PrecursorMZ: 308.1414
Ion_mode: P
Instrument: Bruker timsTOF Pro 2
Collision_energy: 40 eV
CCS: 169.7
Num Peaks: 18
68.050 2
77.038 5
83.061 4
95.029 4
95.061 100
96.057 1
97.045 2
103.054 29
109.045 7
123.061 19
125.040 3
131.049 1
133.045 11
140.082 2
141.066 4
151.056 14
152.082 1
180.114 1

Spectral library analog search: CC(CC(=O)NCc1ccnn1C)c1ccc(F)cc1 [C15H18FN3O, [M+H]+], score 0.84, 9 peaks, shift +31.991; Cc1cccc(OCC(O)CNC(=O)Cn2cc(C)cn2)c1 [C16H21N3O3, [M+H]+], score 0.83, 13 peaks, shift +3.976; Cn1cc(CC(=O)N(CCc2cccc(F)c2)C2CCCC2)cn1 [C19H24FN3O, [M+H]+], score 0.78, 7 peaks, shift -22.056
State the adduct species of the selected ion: [M+H]+
Possible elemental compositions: C7H20ClF2N7O2 (+2.0 ppm), C15H18FN3O3 (+2.9 ppm), C12H22ClF4NO (+4.9 ppm), C10H21N5O4S (+8.8 ppm), C12H19F6NO (-9.6 ppm); 33 CHNOPSFCl formulas within 10 ppm
Elemental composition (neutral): C15H18FN3O3
Assigned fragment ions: 151.056 C9H8FO+; 133.045 C9H6F+; 123.061 C8H8F+; 109.045 C7H6F+; 103.054 C8H7+; 95.061 C5H7N2+; 83.061 C4H7N2+; 77.038 C6H5+
Characteristic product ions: 109.045 = fluorobenzyl; 77.038 = phenyl
What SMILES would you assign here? O(CC(O)CNC(=O)Cn1cc(C)cn1)c1ccc(F)cc1
Common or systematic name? N-[3-(4-fluorophenoxy)-2-hydroxypropyl]-2-(4-methyl-1H-pyrazol-1-yl)acetamide
